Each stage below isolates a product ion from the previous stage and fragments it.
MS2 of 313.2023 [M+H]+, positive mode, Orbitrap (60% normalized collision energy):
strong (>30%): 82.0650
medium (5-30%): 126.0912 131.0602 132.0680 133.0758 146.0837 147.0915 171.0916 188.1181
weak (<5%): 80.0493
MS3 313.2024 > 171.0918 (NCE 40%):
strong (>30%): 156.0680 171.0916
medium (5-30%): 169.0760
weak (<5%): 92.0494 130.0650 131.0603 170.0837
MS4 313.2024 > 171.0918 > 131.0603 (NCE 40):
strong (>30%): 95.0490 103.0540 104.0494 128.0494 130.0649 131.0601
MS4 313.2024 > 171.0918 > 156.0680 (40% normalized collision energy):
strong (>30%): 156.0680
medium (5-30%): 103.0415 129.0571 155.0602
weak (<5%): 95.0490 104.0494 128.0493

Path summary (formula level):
C18H25N4O+ -(C7H14N2O)-> C11H11N2+ -(C3H4)-> C8H7N2+
C18H25N4O+ -(C7H14N2O)-> C11H11N2+ -(CH3)-> C10H8N2+
Formula: C18H24N4O
Smiles: Cc1cc(C)n(-c2ccccc2NC(=O)CCC2CCNC2)n1
